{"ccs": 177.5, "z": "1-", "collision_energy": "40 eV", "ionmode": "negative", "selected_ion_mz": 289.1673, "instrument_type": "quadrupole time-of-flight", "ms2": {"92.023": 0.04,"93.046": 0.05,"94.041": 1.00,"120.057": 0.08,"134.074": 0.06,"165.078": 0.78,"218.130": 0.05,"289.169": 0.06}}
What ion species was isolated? [M-H]-
neutral_monoisotopic_mass: 290.1743
Anyone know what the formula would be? C15H22N4O2
Which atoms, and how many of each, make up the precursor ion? C15H21N4O2-
Major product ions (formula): 218.130 C12H16N3O-; 165.078 C7H9N4O-; 134.074 C7H8N3-; 120.057 C6H6N3-; 94.041 C4H4N3-
Translate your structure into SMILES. CCNC(=O)c1ccc(NC2CCCC3OCCC23)nn1
